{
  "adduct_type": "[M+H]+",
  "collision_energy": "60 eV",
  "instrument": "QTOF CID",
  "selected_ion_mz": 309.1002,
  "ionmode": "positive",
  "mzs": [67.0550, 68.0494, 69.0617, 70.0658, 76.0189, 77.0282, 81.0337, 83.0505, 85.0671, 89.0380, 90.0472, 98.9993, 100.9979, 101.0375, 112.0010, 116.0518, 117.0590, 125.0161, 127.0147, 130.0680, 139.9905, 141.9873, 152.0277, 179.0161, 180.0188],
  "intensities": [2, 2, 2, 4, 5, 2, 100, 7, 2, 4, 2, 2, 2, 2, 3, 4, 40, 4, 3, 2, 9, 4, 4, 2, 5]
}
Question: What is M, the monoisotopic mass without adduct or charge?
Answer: 308.0928
Question: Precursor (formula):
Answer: C15H18ClN2O3+
Question: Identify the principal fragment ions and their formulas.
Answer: 139.9905 C6H3ClNO+; 117.0590 C8H7N+; 81.0337 C5H5O+
Question: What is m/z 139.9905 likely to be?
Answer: C6H3ClNO+
Question: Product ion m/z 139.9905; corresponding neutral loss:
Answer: C9H15NO2
Question: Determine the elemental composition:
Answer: C15H17ClN2O3
Question: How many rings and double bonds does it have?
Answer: 8
Question: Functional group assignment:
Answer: amide, furan, aryl chloride
Question: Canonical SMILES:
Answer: O=C(c1cc(Cl)c[nH]1)N(Cc1ccco1)CC1CCCO1
